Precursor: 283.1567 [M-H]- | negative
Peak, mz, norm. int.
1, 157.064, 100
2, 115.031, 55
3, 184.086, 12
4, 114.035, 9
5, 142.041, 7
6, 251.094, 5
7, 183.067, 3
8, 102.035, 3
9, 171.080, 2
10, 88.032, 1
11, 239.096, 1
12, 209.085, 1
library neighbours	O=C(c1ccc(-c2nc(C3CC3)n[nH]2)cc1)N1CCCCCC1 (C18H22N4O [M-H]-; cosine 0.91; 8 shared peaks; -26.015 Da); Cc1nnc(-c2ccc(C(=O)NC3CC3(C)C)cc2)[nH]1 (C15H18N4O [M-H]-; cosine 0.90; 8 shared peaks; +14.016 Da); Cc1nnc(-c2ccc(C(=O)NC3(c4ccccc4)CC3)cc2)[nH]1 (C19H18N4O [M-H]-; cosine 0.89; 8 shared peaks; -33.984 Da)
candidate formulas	C16H20N4O (+0.9 ppm), C11H20F4N4 (+5.5 ppm), C9H17FN10 (+6.4 ppm); 17 CHNOPSFCl formulas within 10 ppm
formula	C16H20N4O
fragments	183.067 C10H7N4-, 157.064 C11H9O-, 142.041 C8H4N3-
smiles	n1nc(C)[nH]c1-c1ccc(C(=O)NC2(C(C)C)CC2)cc1
instrument	Bruker timsTOF Pro 2
collision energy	60 eV
ccs	194.4
